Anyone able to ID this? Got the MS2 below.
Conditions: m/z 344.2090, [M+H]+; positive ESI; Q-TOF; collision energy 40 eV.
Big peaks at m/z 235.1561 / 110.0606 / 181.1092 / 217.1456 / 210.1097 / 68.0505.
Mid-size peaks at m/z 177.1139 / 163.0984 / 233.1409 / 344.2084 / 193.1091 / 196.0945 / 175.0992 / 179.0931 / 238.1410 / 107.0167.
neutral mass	343.2008
precursor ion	C18H26N5O2+
fragments	235.1561 C12H19N4O+, 181.1092 C8H13N4O+, 110.0606 C6H8NO+
formula	C18H25N5O2
rdbe	9
groups	aniline nitrogen; pyrrolidine; pyrimidine
smiles	Cc1noc(C)c1COC1CCN(c2cc(NCC3CC3)ncn2)C1
